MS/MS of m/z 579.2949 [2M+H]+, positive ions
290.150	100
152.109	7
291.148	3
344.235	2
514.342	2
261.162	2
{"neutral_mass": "289.1426", "formula": "C15H19N3O3", "fragments": "290.150 C15H20N3O3+; 152.109 C9H14NO+", "groups": "alcohol; urea; benzene ring", "smiles": "Cc1cc(CNC(=O)NC(CO)Cc2ccccc2)on1", "instrument": "Bruker timsTOF Pro 2", "collision_energy": "20 eV", "ccs": "222.0"}
